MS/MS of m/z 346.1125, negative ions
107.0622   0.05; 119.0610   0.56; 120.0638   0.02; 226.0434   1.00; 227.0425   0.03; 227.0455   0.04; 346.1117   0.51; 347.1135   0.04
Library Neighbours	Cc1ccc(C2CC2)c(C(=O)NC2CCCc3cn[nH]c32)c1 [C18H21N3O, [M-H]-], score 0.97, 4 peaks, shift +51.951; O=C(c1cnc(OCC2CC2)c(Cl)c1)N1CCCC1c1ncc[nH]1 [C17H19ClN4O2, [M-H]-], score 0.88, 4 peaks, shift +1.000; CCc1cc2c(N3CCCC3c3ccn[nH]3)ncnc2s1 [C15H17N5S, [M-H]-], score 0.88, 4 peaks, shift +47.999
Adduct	[M-H]-
Candidate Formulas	C12H27Cl2N3O2S (-0.9 ppm), C19H17N5S (-2.0 ppm), C13H21F4NO3S (+5.6 ppm), C11H26NO7PS (+8.7 ppm); 71 CHNOPSFCl formulas within 10 ppm
Formula	C19H17N5S
Precursor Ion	C19H16N5S-
Smiles	c1ccc(-c2csc3ncnc(N4CCCC4c4ncc[nH]4)c23)cc1
Instrument	Bruker timsTOF Pro 2
Collision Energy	20 eV
Ccs	179.7
